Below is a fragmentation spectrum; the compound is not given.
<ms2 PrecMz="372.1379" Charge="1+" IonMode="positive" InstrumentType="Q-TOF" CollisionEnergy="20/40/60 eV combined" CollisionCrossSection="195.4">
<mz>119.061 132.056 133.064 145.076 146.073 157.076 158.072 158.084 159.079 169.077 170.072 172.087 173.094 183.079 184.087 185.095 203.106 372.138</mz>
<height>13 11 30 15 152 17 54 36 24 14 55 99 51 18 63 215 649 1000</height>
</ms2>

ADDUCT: [M+H]+
FORMULA: C19H21N3O3S
SMILES: CCc1ccccc1S(=O)(=O)Nc1ccc2[nH]c(C3CCCO3)nc2c1
